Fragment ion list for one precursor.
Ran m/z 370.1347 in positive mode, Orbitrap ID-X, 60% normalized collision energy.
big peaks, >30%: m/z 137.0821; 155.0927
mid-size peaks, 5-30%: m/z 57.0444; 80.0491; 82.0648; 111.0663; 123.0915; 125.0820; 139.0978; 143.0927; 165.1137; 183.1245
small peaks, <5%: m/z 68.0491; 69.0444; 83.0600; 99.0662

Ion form [M+H]+; neutral M computed as 370.1347 - 1.0073 = 369.1274.
Within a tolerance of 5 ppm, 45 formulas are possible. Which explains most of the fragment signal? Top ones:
C13H14F3N9O +0.2 ppm, 100%
C15H20FN5O3S +0.9 ppm, 100%
C14H19N5O7 -2.8 ppm, 100%
No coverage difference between C15H20FN5O3S and C14H19N5O7 was observed; formula = C15H20FN5O3S (+0.9 ppm, RDBE 8).
Candidate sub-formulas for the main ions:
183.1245 C8H15N4O+, loss of C7H6FNO2S
165.1137 C8H13N4+, loss of C7H8FNO3S
155.0927 C6H11N4O+, loss of C9H10FNO2S
143.0927 C5H11N4O+, loss of C10H10FNO2S
139.0978 C6H11N4+, loss of C9H10FNO3S
137.0821 C6H9N4+, loss of C9H12FNO3S
125.0820 C5H9N4+, loss of C10H12FNO3S
111.0663 C4H7N4+, loss of C11H14FNO3S
83.0600 C4H7N2+, loss of C11H14FN3O3S
Matched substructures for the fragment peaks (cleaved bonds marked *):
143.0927 *N(*)c1nnc(C(C)O)n1C
83.0600 *N1CCN(*)CC1
Spectrum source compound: CC(O)c1nnc(N2CCN(S(=O)(=O)c3ccc(F)cc3)CC2)n1C, C15H20FN5O3S.
